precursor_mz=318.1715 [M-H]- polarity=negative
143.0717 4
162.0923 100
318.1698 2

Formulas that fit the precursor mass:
C11H25N7O2S (-0.8 ppm), C18H25NO4 (+1.3 ppm), C13H26ClN5O2 (+4.0 ppm), C15H29NO4S (-9.3 ppm); 20 CHNOPSFCl formulas within 10 ppm
Determine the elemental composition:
C18H25NO4
Parent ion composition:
C18H24NO4-
Can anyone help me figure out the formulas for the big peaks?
162.0923 C10H12NO-; 143.0717 C7H11O3-
Structural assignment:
CC(C)c1ccccc1C(=O)NCC(C(=O)O)C1CCOCC1
Instrument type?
Bruker timsTOF Pro 2
Which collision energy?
40 eV
CCS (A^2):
183.0
